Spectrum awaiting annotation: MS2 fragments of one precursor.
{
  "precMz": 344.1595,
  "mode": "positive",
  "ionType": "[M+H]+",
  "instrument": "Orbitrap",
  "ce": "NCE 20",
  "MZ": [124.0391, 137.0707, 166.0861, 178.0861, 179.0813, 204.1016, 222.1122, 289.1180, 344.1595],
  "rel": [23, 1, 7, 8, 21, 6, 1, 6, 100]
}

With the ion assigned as [M+H]+, the free molecule has mass 344.1595 - 1.0073 = 343.1522.
Within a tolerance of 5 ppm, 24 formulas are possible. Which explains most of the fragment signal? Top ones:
C12H22N7O3P +0.1 ppm, 92%
C13H22ClN7O2 -0.4 ppm, 92%
C11H18FN9O3 +1.6 ppm, 92%
C18H21N3O4 -2.9 ppm, 100%
C14H17N9O2 +5.0 ppm, 91%
Best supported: C18H21N3O4, mass error -2.9 ppm, RDBE 10.
My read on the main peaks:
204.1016 C12H14NO2+, loss of C6H8N2O2
179.0813 C9H11N2O2+, loss of C9H11NO2
178.0861 C10H12NO2+, loss of C8H10N2O2
166.0861 C9H12NO2+, loss of C9H10N2O2
124.0391 C6H6NO2+, loss of C12H16N2O2
Here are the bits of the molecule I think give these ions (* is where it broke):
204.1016 *CC(C*)Oc1cc(C)n(C2CC2)c(=O)c1
179.0813 *C1CN(C(=O)c2c(C)noc2C)C1
178.0861 *C(*)Oc1cc(C)n(C2CC2)c(=O)c1
166.0861 *Oc1cc(C)n(C2CC2)c(=O)c1
Match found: C18H21N3O4 / Cc1noc(C)c1C(=O)N1CC(Oc2cc(C)n(C3CC3)c(=O)c2)C1
